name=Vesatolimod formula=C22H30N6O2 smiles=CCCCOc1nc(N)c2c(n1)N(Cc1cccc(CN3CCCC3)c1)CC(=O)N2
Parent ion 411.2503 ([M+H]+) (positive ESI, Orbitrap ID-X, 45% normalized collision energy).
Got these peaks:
mz,intensity,formula
70.0649,28,C4H8N+
79.0540,22,C6H7+
105.0697,999,C8H9+
126.1275,24,
174.1277,28,C12H16N+
175.1357,76,C12H17N+
180.0517,26,C6H6N5O2+
234.0990,28,C10H12N5O2+
284.1151,91,C14H14N5O2+
340.1773,39,C18H22N5O2+
355.1894,22,C18H23N6O2+
